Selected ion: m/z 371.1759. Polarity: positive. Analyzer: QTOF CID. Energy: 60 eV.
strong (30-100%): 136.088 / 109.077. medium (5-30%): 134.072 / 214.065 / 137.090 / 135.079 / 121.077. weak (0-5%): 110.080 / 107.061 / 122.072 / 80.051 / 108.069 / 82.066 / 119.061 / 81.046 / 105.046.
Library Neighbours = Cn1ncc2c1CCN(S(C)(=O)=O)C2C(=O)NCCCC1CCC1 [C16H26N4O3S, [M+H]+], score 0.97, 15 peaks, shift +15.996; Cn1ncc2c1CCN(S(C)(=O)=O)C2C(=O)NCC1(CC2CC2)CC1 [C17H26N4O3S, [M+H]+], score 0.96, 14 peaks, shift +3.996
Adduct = [M+H]+
Formula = C16H26N4O4S
Rdbe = 6
Groups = amide; sulfonamide; pyrazole
Smiles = Cn1ncc2c1CCN(S(C)(=O)=O)C2C(=O)N1CCCOC(C)(C)C1
